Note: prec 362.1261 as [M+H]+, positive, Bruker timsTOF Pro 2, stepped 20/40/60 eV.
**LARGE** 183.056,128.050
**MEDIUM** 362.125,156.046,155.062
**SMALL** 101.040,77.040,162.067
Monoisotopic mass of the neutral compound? 361.1175. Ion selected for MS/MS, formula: C19H16N5O3+. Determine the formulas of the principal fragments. 183.056 C11H7N2O+; 155.062 C10H7N2+; 101.040 C8H5+. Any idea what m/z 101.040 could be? C8H5+. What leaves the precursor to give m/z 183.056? C8H9N3O2. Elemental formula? C19H15N5O3. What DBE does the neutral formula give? 15. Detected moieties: ester, benzene ring, pyridine, pyrimidine. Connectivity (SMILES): O=C(OCCn1nc2ccccn2c1=O)c1ccccc1-c1cncnc1. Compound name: 2-{3-oxo-2H,3H-[1,2,4]triazolo[4,3-a]pyridin-2-yl}ethyl 2-(pyrimidin-5-yl)benzoate.
